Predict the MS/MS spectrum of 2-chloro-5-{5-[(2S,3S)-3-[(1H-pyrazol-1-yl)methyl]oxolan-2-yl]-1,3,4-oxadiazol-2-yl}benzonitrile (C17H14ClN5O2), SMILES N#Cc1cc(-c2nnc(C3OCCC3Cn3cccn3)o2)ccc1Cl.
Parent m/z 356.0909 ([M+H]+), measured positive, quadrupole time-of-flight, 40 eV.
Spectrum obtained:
1) 69.034 , 2
2) 81.045 , 11
3) 83.050 , 100
4) 96.045 , 8
5) 163.006 , 34
6) 163.995 , 12
7) 190.018 , 11
8) 203.997 , 3
9) 206.012 , 3
10) 258.043 , 17
11) 288.054 , 49
